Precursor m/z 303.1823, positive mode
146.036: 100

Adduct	[M+H]+
Candidate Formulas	C11H25F3N4S (-0.6 ppm), C8H24ClFN8O (+1.5 ppm), C16H22N4O2 (+2.5 ppm), C16H30OS2 (+4.0 ppm), C11H22F4N4O (+6.8 ppm); 16 CHNOPSFCl formulas within 10 ppm
Formula	C16H22N4O2
Precursor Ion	C16H23N4O2+
Fragments	146.036 C7H4N3O+
Rdbe	8
Smiles	C1(CCOC)(CNC(=O)c2cnn3ncccc23)CCCC1
Instrument	Bruker timsTOF Pro 2
Collision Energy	40 eV
Ccs	173.2
